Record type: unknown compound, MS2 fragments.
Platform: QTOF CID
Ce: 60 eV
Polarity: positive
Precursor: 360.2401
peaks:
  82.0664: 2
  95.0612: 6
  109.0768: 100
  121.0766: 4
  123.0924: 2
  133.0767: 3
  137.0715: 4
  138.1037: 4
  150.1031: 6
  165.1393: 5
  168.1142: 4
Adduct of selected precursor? [M+H]+
Product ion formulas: 150.1031 C8H12N3+; 109.0768 C6H9N2+; 95.0612 C5H7N2+
Interpret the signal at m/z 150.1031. C8H12N3+
Which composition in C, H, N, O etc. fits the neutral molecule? C19H29N5O2
From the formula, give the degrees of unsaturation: 8
Which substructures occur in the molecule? amide; pyrazole
Structure, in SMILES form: Cc1nn(CC(C)C)c(C)c1CC(=O)NC1CCOC1c1cnn(C)c1
